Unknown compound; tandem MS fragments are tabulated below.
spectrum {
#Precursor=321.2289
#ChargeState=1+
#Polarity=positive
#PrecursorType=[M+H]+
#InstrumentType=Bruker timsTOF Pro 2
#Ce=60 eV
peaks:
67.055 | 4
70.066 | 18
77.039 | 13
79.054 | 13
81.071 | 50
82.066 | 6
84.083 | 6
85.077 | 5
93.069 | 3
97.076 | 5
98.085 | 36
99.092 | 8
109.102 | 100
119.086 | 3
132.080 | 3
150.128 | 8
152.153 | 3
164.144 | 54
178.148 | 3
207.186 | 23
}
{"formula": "C17H28N4O2", "groups": "methoxy, tertiary amine, piperazine", "smiles": "COCc1noc(CN2CCN(CC34CCC(CC3)C4)CC2)n1", "name": "1-({bicyclo[2.2.1]heptan-1-yl}methyl)-4-{[3-(methoxymethyl)-1,2,4-oxadiazol-5-yl]methyl}piperazine"}
